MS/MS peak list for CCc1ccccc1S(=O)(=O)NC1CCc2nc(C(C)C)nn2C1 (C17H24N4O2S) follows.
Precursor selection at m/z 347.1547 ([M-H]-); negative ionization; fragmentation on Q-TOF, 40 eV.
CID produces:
[120.082:5];[124.088:7];[169.033:19];[177.114:3];[179.130:3];[184.044:100];[224.074:3];[347.155:37]
